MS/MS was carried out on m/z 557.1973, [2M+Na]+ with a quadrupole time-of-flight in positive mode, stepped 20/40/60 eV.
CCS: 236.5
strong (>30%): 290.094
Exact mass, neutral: 267.1041. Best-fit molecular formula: C12H17N3O2S.
